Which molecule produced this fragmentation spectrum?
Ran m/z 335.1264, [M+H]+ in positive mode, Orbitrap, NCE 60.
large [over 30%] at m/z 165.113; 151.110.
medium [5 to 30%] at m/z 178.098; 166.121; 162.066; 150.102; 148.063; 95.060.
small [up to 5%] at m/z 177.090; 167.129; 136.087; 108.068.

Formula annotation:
C16H19ClN4O2
What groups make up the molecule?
amide, aniline nitrogen, benzene ring, pyrimidine, aryl chloride
Predicted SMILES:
Cc1cc(CNC(=O)COc2ccc(Cl)cc2)nc(N(C)C)n1
